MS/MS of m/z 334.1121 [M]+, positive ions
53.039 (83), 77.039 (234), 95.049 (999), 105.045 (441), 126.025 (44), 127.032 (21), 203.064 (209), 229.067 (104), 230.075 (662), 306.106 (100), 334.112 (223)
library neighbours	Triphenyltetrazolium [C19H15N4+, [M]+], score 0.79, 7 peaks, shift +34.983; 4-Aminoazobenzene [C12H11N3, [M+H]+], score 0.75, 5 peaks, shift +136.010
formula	C18H16N5S+
precursor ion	C18H16N5S+
fragments	77.039 C6H5+
class	Tetrazoles
smiles	Cc1nc(-[n+]2nc(-c3ccccc3)nn2-c2ccccc2)sc1C
name	Thiazolyl Blue cation
instrument	Orbitrap ID-X
collision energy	20% (normalized)
